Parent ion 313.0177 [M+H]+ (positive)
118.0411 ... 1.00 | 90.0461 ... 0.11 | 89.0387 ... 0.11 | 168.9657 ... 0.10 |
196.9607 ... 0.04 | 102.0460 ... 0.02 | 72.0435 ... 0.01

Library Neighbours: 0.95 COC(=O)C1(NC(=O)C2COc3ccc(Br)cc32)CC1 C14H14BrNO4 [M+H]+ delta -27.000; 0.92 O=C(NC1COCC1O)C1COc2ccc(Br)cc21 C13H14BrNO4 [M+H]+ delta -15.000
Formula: C12H13BrN2O3
Precursor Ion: C12H14BrN2O3+
Smiles: NC(=O)CCNC(=O)C1Cc2cc(Br)ccc2O1
Instrument: Bruker timsTOF Pro 2
Collision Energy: 60 eV
Ccs: 166.7
